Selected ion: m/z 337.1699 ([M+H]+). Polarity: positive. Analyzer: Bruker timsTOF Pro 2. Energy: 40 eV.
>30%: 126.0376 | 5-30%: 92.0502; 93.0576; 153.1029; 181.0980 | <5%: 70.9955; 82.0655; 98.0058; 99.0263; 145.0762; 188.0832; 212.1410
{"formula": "C16H24N4O2S", "groups": "imide, tertiary amine, urea, thiazole", "smiles": "CCc1ncc(CN(C)CCN2C(=O)NC3(CCCC3)C2=O)s1"}
